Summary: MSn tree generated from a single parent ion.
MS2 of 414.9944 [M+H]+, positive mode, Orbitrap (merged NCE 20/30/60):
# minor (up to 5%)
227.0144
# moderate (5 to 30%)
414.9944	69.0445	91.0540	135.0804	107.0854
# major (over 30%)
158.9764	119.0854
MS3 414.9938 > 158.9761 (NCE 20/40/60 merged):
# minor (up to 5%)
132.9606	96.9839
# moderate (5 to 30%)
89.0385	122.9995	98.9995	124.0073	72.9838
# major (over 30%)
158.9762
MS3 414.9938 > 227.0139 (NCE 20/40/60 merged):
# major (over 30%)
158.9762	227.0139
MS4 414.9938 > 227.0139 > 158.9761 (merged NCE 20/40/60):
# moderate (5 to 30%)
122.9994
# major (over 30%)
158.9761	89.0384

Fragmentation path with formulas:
C18H15Cl4N2O+ -(C11H10Cl2N2O)-> C7H5Cl2+
C18H15Cl4N2O+ -(C8H6Cl2O)-> C10H9Cl2N2+ -(C3H4N2)-> C7H5Cl2+
FORMULA	C18H14Cl4N2O
SMILES	Clc1ccc(COC(Cn2ccnc2)c2ccc(Cl)cc2Cl)c(Cl)c1
NAME	Miconazole
